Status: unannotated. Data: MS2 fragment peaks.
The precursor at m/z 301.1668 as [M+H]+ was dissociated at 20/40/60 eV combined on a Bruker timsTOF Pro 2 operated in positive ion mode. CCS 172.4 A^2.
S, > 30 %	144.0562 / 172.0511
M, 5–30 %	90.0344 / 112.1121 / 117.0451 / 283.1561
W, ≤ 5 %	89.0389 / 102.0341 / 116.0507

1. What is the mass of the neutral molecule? 300.1586
2. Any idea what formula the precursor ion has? C16H21N4O2+
3. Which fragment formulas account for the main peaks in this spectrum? 283.1561 C16H19N4O+; 172.0511 C9H6N3O+; 144.0562 C8H6N3+; 112.1121 C7H14N+
4. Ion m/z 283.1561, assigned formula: C16H19N4O+
5. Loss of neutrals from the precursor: H2O (water) to 283.1561
6. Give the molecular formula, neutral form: C16H20N4O2
7. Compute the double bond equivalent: 9
8. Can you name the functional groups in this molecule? amide, alcohol, benzene ring
9. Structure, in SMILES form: CC(C)(O)CN(C(=O)c1ccc(-c2ncn[nH]2)cc1)C1CC1
